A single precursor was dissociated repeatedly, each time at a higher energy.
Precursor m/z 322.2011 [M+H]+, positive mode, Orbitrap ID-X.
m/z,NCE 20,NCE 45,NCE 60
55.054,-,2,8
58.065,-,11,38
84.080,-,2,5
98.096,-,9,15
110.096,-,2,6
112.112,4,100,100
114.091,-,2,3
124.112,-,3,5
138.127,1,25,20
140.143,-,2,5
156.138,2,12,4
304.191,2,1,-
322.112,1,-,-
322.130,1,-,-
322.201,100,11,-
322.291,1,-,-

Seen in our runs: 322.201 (C18H28NO4+) tops the low-energy scan, 112.112 (C7H14N+) tops the high-energy scan.
1. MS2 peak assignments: 156.138 C9H18NO+, 138.127 C9H16N+, 112.112 C7H14N+, 98.096 C6H12N+, 58.065 C3H8N+
2. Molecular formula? C18H27NO4
3. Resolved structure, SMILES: COc1cc(C(C)=O)ccc1OCC(O)CN1CCCCCC1
